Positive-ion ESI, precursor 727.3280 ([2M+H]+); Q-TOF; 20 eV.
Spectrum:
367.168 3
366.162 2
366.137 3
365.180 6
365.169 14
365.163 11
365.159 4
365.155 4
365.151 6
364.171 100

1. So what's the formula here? C18H25N3O3S
